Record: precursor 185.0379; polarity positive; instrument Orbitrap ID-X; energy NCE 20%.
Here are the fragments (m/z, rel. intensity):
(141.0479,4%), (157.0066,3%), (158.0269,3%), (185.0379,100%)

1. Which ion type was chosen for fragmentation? [M+H]+
2. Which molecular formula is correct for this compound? C7H8N2O2S
3. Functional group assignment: carboxylic acid, thiazole
4. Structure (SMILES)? O=C(O)c1cnc(NC2CC2)s1
